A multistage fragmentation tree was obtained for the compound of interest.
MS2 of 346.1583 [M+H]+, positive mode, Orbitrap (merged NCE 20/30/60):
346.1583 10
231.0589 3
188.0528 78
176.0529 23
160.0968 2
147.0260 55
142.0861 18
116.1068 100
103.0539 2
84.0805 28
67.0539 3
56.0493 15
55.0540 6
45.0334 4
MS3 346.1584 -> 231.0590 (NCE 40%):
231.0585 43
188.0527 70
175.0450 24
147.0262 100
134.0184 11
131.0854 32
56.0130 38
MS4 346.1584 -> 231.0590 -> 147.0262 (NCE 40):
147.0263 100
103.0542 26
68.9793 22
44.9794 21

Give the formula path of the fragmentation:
C18H24N3O2S+ -(C6H13NO)-> C12H11N2OS+
FORMULA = C18H23N3O2S
SMILES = COCC1CCN(C(=O)NCc2ccc(-c3csc(C)n3)cc2)C1
